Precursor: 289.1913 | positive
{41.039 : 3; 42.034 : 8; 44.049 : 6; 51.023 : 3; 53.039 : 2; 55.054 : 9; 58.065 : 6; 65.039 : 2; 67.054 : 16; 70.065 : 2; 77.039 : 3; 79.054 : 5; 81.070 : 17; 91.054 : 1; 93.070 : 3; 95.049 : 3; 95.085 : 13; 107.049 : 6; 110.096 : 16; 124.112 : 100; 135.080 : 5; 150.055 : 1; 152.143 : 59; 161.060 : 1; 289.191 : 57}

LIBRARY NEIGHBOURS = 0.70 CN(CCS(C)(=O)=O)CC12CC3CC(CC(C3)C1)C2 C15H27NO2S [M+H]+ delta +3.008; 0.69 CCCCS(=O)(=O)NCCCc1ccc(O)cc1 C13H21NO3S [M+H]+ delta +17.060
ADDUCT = [M+H]+
FORMULA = C17H24N2O2
FRAGMENTS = 152.143 C10H18N+; 124.112 C8H14N+; 110.096 C7H12N+; 81.070 C6H9+; 67.054 C5H7+
GROUPS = amide, tertiary amine, benzene ring, pyrrolidine
SMILES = NC(=O)c1ccc(OCCCN2CC3CCCC3C2)cc1
INSTRUMENT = Orbitrap ID-X, MSn scans merged into one pseudo-MS2
COLLISION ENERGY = stepped or merged NCE 20/40/45/60
